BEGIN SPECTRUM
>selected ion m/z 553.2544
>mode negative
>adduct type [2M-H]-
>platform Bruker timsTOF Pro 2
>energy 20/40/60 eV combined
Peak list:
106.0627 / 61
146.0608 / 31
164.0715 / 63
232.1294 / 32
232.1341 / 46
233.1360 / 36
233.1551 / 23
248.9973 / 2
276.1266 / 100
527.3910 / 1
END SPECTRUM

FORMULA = C15H19NO4
FRAGMENTS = 276.1266 C15H18NO4-, 232.1341 C14H18NO2-, 164.0715 C9H10NO2-, 146.0608 C9H8NO-
SMILES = Cc1ccc(NC(=O)COC2CCCC2)cc1C(=O)O
